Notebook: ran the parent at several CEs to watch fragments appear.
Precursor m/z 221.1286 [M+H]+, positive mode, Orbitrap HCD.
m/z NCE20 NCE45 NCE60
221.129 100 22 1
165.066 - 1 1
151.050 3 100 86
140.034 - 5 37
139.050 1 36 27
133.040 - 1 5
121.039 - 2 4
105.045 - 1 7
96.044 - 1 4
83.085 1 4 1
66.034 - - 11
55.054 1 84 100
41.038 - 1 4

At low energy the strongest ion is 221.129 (C12H17N2O2+), but at high energy 55.054 (C4H7+) outgrows it.
Fragments: 151.050 C7H7N2O2+, 139.050 C6H7N2O2+, 55.054 C4H7+
Formula: C12H16N2O2
Smiles: CC1CCCCN1c1cc(C(=O)O)ccn1
